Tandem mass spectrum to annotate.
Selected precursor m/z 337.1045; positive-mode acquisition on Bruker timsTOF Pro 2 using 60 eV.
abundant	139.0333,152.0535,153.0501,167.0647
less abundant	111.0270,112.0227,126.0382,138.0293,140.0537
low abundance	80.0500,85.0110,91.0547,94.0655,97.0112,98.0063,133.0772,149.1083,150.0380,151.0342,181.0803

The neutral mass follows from [M+H]+ as 337.1045 - 1.0073 = 336.0972 Da.
Taking C16H20N2O2S2 from the 91 candidates at 10 ppm (+1.8 ppm error, RDBE 8).
Going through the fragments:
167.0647 C8H11N2S+, loss of C8H10O2S
152.0535 C8H10NS+, loss of C8H11NO2S
139.0333 C6H7N2S+, loss of C10H14O2S
126.0382 C6H8NS+, loss of C10H13NO2S
112.0227 C5H6NS+, loss of C11H15NO2S
Interpreted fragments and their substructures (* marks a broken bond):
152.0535 *C1CCCc2nc(C)sc21
126.0382 *CCc1nc(C)sc1*
112.0227 *Cc1nc(C)sc1*
Best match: N,4-dimethyl-N-(2-methyl-4,5,6,7-tetrahydro-1,3-benzothiazol-7-yl)benzene-1-sulfonamide (C16H20N2O2S2), SMILES Cc1ccc(S(=O)(=O)N(C)C2CCCc3nc(C)sc32)cc1
